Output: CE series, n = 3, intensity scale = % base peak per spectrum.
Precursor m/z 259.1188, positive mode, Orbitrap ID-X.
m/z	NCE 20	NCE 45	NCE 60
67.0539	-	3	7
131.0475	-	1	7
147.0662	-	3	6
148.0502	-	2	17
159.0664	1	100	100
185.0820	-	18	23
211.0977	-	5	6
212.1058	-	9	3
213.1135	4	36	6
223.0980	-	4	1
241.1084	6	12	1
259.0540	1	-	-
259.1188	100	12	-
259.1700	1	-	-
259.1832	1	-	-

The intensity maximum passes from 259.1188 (C13H15N4O2+) at low energy to 159.0664 (C8H7N4+) at high energy.
{"adduct": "[M+H]+", "fragments": "241.1084 C13H13N4O+, 213.1135 C12H13N4+, 185.0820 C10H9N4+, 159.0664 C8H7N4+", "formula": "C13H14N4O2", "smiles": "O=C(O)C1CCN(c2ccc3nccnc3n2)CC1"}
